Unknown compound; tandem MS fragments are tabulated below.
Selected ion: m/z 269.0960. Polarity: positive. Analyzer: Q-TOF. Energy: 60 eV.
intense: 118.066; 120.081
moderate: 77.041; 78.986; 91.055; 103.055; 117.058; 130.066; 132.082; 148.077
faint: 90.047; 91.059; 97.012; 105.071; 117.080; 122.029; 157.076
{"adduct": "[M+H]+", "formula": "C12H16N2O3S", "groups": "amide, sulfonamide, benzene ring", "smiles": "CN(CC(=O)N1CCc2ccccc21)S(C)(=O)=O", "name": "N-[2-(2,3-dihydro-1H-indol-1-yl)-2-oxoethyl]-N-methylmethanesulfonamide"}
